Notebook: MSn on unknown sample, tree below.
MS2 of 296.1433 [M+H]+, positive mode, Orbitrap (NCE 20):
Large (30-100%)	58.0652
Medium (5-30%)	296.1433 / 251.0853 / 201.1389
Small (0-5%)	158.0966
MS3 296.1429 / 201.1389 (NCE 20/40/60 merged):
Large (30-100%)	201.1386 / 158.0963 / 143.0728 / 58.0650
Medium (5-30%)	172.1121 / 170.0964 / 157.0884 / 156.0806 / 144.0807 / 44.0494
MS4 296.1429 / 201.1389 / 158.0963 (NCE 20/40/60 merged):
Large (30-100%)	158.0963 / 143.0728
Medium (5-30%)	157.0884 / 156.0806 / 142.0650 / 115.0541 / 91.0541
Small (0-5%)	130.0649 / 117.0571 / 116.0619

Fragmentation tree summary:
C14H22N3O2S+, minus CH5NO2S gives C13H17N2+, minus C2H5N gives C11H12N+
FORMULA	C14H21N3O2S
NAME	sumatriptan
SMILES	CNS(=O)(=O)Cc1ccc2[nH]cc(CCN(C)C)c2c1
